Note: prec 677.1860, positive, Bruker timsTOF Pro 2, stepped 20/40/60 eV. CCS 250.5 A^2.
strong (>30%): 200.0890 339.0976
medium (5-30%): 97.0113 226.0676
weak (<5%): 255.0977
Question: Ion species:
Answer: [2M+H]+
Question: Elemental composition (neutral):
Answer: C16H16F2N2O2S
Question: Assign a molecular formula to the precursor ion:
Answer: C32H33F4N4O4S2+
Question: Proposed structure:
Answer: O=C(NCc1ccsc1)N1CCOC(c2ccc(F)c(F)c2)C1
